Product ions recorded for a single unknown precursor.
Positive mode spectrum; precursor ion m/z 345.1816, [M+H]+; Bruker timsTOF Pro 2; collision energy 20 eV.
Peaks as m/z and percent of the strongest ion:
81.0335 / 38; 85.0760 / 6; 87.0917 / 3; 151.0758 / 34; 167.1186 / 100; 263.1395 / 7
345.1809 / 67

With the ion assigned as [M+H]+, the free molecule has mass 345.1816 - 1.0073 = 344.1743.
How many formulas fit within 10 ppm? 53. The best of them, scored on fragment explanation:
C12H24N8O2S +0.1 ppm, 100%
C19H24N2O4 +2.1 ppm, 100%
C14H25ClN6O2 +4.6 ppm, 100%
Coverage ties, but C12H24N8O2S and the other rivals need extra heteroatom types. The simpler C19H24N2O4 is right (+2.1 ppm; RDBE 9).
Sub-formulas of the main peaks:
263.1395 C14H19N2O3+, loss of C5H6O
167.1186 C9H15N2O+, loss of C10H10O3
151.0758 C9H11O2+, loss of C10H14N2O2
85.0760 C4H9N2+, loss of C15H16O4
81.0335 C5H5O+, loss of C14H20N2O3
Compound: C1CN(Cc2ccco2)CCN1C(=O)Cc1c(OC)cccc1OC; Formula: C19H24N2O4
